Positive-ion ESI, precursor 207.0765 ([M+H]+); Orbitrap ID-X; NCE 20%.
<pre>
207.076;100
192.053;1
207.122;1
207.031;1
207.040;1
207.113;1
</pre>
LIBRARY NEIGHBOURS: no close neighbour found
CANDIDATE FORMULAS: C10H10N2O3 (+0.4 ppm), C8H12F2N2S (+1.4 ppm), C5H11ClN6O (+4.5 ppm)
FORMULA: C10H10N2O3
RDBE: 7
